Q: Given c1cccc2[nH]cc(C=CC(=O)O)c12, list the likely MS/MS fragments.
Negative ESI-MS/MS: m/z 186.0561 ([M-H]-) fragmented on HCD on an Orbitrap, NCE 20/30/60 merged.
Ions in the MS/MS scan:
116.050 7 C8H6N-
142.065 100 C10H8N-
186.055 32 C11H8NO2-
